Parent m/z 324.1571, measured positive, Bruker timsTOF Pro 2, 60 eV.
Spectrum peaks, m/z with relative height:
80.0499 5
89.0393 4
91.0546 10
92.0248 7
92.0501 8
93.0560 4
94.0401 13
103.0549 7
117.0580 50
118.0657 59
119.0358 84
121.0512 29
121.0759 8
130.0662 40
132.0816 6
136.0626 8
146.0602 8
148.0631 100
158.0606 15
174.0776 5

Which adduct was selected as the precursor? [M+H]+
Top-ranked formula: C16H17N7O
Structure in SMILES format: O=C1CC(CNc2ncnc3nc[nH]c23)C(c2cccnc2)N1C
